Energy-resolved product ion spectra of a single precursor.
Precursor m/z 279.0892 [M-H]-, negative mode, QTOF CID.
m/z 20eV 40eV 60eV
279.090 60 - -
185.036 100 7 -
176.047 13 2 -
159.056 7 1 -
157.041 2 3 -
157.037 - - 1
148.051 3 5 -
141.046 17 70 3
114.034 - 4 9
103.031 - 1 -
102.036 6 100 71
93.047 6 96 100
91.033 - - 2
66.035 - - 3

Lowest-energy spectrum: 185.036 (C10H5N2O2-) on top. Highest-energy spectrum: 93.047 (C5H5N2-) on top.
1. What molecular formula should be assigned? C15H12N4O2
2. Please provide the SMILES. c1cc(C(=O)NCC(=O)Nc2cccnc2)ccc1C#N
